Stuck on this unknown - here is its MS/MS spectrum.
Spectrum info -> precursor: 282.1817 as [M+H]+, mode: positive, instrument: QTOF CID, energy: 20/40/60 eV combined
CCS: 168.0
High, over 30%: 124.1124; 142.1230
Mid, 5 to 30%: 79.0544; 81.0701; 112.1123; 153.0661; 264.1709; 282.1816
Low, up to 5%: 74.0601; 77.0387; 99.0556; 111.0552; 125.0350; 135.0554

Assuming [M+H]+, what neutral mass results? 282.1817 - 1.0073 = 281.1744 Da.
10 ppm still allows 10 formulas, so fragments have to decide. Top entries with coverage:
C14H23N3O3 +1.7 ppm, 100%
C11H24FN3O4 -2.4 ppm, 58%
C9H24ClN7O +4.8 ppm, 59%
C8H24N7O2P +5.4 ppm, 84%
Looks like C14H23N3O3 is the answer: fragments fit, +1.7 ppm, RDBE 5.
Fragment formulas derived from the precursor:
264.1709 C14H22N3O2+, loss of water (H2O)
142.1230 C8H16NO+, loss of C6H8N2O2
124.1124 C8H14N+, loss of C6H10N2O3
112.1123 C7H14N+, loss of C7H10N2O3
81.0701 C6H9+, loss of C8H15N3O3
Explained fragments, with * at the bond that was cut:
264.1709 *C1(CN(C)CCC(=O)Nc2cc(C)on2)CCCC1
142.1230 *CN(C)CC1(O)CCCC1
124.1124 *CN(C)CC1(*)CCCC1
112.1123 *N(C)CC1(*)CCCC1
So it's Cc1cc(NC(=O)CCN(C)CC2(O)CCCC2)no1, which fits C14H23N3O3.
Caveat: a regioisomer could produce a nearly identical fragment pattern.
